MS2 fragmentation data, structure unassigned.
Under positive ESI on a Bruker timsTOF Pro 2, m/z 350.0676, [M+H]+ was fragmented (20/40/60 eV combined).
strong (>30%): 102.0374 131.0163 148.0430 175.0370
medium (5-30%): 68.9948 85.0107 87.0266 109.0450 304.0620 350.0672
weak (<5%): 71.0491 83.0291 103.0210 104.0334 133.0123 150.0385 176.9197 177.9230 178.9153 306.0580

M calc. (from [M+H]+): 350.0676 - 1.0073 = 349.0603 Da
Elemental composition C14H14F3NO4S (+2.2 ppm, RDBE 7), picked from 104 formulas within 10 ppm.
Key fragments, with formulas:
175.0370 C8H6F3O+, loss of C6H9NO3S
148.0430 C5H10NO2S+, loss of C9H5F3O2
131.0163 C5H7O2S+, loss of C9H8F3NO2
102.0374 C4H8NS+, loss of C10H7F3O4
85.0107 C4H5S+, loss of C10H10F3NO4
Substructure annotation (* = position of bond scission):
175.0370 *Cc1ccc(OC(F)(F)F)cc1
148.0430 *NC1(C(=O)O)CCSC1
131.0163 *C1(C(=O)O)CCSC1
102.0374 *NC1(*)CCSC1
Best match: O=C(Cc1ccc(OC(F)(F)F)cc1)NC1(C(=O)O)CCSC1 [C14H14F3NO4S]
